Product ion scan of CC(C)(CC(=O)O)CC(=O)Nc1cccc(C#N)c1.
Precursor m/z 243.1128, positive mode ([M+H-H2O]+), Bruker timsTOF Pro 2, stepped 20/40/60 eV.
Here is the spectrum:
intense [above 30% of base peak]	83.049 [C5H7O+] 90.034 [C6H4N+] 102.034 [C7H4N+] 117.045 [C7H5N2+] 145.040 [C8H5N2O+] 215.118 [C13H15N2O+]
moderate [5-30%]	71.086 [C5H11+] 75.023 [C6H3+] 130.040 159.092 [C10H11N2+] 173.108 [C11H13N2+] 243.112 [C14H15N2O2+]
faint [below 5%]	74.016 [C6H2+] 76.018 119.060 [C7H7N2+] 143.060 [C9H7N2+] 183.092 [C12H11N2+] 187.051 201.103 [C12H13N2O+]
CCS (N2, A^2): 159.8
